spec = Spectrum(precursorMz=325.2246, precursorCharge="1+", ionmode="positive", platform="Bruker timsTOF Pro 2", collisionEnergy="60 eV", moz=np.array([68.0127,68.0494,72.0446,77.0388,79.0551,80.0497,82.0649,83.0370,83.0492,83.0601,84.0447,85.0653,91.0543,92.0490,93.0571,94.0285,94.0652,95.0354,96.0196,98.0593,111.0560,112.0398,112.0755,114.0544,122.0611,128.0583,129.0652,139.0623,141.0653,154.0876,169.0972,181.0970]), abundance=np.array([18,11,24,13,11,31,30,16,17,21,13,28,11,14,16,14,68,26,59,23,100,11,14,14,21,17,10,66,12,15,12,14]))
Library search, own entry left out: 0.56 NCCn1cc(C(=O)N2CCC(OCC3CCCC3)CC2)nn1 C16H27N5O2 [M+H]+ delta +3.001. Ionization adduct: [M+H]+. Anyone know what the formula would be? C16H28N4O3. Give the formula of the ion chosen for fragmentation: C16H29N4O3+. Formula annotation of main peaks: 139.0623 C5H7N4O+, 96.0196 C3H2N3O+, 94.0652 C6H8N+, 85.0653 C5H9O+, 82.0649 C5H8N+. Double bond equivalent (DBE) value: 5. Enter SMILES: CCC(CC)N(CCOC)C(=O)c1cn(C2CCOCC2)nn1.
